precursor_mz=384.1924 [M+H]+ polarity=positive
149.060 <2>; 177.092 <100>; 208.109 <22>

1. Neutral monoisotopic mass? 383.1845
2. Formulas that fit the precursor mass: C21H31ClFNS (+0.4 ppm), C21H25N3O4 (+1.6 ppm), C15H27F2N3O6 (-4.4 ppm), C18H27ClFN5O (-9.6 ppm); 69 CHNOPSFCl formulas within 10 ppm
3. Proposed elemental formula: C21H25N3O4
4. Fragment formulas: 208.109 C10H14N3O2+; 177.092 C11H13O2+
5. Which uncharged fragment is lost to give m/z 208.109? C11H12O2
6. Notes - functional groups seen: amide, benzene ring, pyrrolidine
7. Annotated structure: CCOc1ccc2c(c1)C(NC(=O)c1c[nH]c(C(=O)N3CCCC3)c1)CCO2
8. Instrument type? Bruker timsTOF Pro 2
9. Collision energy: 20 eV
10. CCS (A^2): 202.7
